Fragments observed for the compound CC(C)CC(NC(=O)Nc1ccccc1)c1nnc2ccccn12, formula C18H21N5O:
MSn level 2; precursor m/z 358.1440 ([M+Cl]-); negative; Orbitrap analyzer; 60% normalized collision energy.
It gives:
above 30% of base peak at m/z 92.0498, 172.0380, 173.0384.
5-30% at m/z 118.0402, 229.1082.
